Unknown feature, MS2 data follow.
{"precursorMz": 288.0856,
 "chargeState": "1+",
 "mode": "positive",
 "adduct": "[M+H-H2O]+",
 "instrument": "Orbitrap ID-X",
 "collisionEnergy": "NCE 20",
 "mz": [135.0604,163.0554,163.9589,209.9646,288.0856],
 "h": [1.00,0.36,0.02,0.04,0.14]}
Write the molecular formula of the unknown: C16H16FNO2S. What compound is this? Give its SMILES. O=C(NCC(O)c1cccs1)C1(c2ccc(F)cc2)CC1.
